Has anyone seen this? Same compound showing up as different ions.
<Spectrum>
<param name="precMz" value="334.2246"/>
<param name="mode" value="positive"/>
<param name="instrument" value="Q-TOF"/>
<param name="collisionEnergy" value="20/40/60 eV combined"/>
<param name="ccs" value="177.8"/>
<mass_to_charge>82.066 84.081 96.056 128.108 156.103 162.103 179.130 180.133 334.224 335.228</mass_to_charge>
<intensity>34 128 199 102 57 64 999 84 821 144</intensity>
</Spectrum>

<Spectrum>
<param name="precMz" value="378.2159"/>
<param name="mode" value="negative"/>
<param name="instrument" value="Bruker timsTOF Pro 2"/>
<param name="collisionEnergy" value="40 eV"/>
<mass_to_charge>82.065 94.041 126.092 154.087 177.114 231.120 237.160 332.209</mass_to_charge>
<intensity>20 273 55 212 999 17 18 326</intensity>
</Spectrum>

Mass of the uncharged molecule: 333.2173 from 334.2246 as [M+H]+; 333.2177 from 378.2159 as [M+HCOO]-.
{"formula": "C17H27N5O2", "fragments": "from the [M+H]+ precursor, 179.130 C9H15N4+, 162.103 C9H12N3+, 128.108 C7H14NO+, 96.056 C4H6N3+, 84.081 C5H10N+", "smiles": "CC(NC(=O)C(C)(C)C)C(=O)N1CCC(Nc2cccnn2)CC1"}
